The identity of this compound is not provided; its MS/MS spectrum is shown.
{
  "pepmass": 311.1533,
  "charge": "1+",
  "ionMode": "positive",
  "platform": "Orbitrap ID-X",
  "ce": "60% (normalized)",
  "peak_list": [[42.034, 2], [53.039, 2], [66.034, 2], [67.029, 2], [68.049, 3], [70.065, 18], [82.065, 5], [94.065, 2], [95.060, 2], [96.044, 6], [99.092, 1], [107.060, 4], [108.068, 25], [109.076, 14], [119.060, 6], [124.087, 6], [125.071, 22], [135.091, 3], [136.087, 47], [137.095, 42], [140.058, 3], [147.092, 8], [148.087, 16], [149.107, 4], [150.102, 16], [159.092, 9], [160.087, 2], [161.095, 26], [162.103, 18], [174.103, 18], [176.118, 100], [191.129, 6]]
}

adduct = [M+H]+
formula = C14H22N4O2S
name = N-[1-(4,6-dimethylpyrimidin-2-yl)pyrrolidin-3-yl]-N-methylcyclopropanesulfonamide
smiles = Cc1cc(C)nc(N2CCC(N(C)S(=O)(=O)C3CC3)C2)n1
